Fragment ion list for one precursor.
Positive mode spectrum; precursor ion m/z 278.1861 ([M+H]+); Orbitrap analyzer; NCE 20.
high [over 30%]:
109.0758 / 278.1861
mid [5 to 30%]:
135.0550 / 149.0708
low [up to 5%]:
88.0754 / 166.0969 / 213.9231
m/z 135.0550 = C7H7N2O+
The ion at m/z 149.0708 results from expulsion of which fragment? C7H15NO
Assigned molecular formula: C15H23N3O2
Predicted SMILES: Cc1cc(NC(=O)NC2CC(C)(C)OC2(C)C)ccn1
